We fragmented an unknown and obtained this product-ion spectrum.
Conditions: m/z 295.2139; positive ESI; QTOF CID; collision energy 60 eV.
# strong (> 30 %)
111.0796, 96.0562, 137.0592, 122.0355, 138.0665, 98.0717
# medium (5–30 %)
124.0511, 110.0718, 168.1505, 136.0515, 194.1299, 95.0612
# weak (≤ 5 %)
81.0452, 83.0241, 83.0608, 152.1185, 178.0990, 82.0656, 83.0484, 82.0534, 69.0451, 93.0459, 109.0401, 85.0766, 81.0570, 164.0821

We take [M+H]+, so the intact neutral weighs 295.2139 - 1.0073 = 294.2066 Da.
10 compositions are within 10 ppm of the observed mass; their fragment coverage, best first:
C15H26N4O2 +3.6 ppm, 100%
C8H26N10S +1.2 ppm, 64%
C13H31N2O3P -2.1 ppm, 62%
C8H23FN10O +8.8 ppm, 47%
C10H27ClN8 +6.5 ppm, 43%
m/z 168.1505 fits C15H26N4O2 (as C9H18N3+) and rules out C8H26N10S.
C15H26N4O2 explains the most fragment signal, so it is taken as the formula (+3.6 ppm, 5 rings plus double bonds).
Consistent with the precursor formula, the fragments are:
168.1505 C9H18N3+, loss of C6H9NO2
138.0665 C6H8N3O+, loss of C9H19NO
124.0511 C5H6N3O+, loss of C10H21NO
122.0355 C5H4N3O+, loss of C10H23NO
110.0718 C5H8N3+, loss of C10H19NO2
98.0717 C4H8N3+, loss of C11H19NO2
96.0562 C4H6N3+, loss of C11H21NO2
Substructures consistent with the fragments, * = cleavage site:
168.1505 *Nc1cc(CC(C)(C)C)nn1C
138.0665 *Cc1cc(NC(*)=O)n(C)n1
124.0511 *C(=O)Nc1cc(*)nn1C
122.0355 *C(=O)Nc1cc(*)nn1C
Hit: 3-[3-(2,2-dimethylpropyl)-1-methyl-1H-pyrazol-5-yl]-1-[(oxolan-2-yl)methyl]urea, C15H26N4O2, Cn1nc(CC(C)(C)C)cc1NC(=O)NCC1CCCO1
